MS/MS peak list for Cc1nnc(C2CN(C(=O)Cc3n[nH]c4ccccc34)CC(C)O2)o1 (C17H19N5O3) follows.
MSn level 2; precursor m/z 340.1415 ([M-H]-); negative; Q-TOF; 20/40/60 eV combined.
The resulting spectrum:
strong (>30%): 131.0616 [C8H7N2-] 214.0988 [C12H12N3O-] 340.1419 [C17H18N5O3-]
medium (5-30%): 83.0250 [C3H3N2O-] 101.0395 125.0358 [C5H5N2O2-] 129.0457 [C8H5N2-] 157.0411 [C9H5N2O-] 256.1096 [C14H14N3O2-]
weak (<5%): 130.0534 [C8H6N2-] 155.0486
